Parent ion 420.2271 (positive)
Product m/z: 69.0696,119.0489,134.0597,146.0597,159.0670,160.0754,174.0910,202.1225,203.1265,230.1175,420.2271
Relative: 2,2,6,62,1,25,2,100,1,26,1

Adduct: [M+H]+
Candidate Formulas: C20H38ClN3S2 (+0.6 ppm), C25H29N3O3 (-2.5 ppm), C17H36ClF2N3O2S (+3.2 ppm), C17H31ClFN7O2 (-3.2 ppm), C18H34F4NO3P (-3.4 ppm); 44 CHNOPSFCl formulas within 5 ppm
Formula: C25H29N3O3
Fragments: 230.1175 C14H16NO2+, 202.1225 C13H16NO+, 146.0597 C9H8NO+
Class: Organic acids and derivatives / Carboxylic acids and derivatives
Groups: amide, lactam, methoxy, benzene ring, indole
Name: EiM08-27871
Smiles: COc1ccc2[nH]cc(CCNC(=O)C(CC(C)C)N3Cc4ccccc4C3=O)c2c1
Instrument: Orbitrap ID-X
Collision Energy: merged NCE 20/30/60
